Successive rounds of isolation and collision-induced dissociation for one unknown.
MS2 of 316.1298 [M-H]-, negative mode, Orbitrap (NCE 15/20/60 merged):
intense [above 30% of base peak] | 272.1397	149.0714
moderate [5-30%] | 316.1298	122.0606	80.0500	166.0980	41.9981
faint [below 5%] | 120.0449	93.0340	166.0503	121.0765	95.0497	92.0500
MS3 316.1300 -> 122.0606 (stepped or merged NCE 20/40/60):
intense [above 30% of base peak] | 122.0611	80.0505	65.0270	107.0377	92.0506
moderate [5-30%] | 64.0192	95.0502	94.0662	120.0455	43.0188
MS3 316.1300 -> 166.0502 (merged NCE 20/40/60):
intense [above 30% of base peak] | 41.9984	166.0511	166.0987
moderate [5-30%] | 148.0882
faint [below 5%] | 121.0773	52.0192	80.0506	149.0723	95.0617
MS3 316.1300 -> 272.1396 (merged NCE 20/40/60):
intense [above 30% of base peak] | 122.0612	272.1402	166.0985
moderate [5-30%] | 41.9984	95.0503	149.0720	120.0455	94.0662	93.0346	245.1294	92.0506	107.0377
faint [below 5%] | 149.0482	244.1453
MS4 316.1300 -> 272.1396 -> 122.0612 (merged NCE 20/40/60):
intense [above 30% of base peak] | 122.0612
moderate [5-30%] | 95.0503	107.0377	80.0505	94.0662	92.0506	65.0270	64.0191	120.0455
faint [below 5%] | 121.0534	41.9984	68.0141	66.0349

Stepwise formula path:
C16H18N3O4- -(C9H10N2O3)-> C7H8NO-
C16H18N3O4- -(C8H10N2O)-> C8H8NO3-
C16H18N3O4- -(CO2)-> C15H18N3O2- -(C8H10N2O)-> C7H8NO-
Q: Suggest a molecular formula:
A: C16H19N3O4
Q: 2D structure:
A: Cc1nn(C)cc1CCC(=O)N1CCc2occc2C1C(=O)O
